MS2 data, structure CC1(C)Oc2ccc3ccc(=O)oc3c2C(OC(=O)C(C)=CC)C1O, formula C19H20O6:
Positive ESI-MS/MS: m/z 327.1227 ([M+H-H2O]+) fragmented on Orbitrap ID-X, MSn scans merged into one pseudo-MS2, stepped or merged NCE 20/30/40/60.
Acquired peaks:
strong (>30%): 55.0540 [C4H7+] 83.0488 [C5H7O+] 227.0704 [C14H11O3+]
medium (5-30%): 115.0542 [C9H7+] 128.0620 143.0855 171.0805 [C12H11O+] 199.0754 [C13H11O2+] 327.1230 [C19H19O5+]
weak (<5%): 199.0390 [C12H7O3+]
